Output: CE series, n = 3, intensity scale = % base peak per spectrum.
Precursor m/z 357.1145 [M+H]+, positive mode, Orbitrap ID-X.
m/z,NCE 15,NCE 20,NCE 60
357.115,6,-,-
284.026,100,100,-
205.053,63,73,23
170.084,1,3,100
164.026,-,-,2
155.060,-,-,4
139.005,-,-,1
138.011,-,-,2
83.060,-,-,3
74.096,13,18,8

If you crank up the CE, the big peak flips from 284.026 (C11H11ClN3O2S+) to 170.084 (C11H10N2+).
1. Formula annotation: C15H21ClN4O2S
2. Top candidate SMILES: CCN(CC)S(=O)(=O)NC(c1ccc(Cl)cc1)c1nccn1C
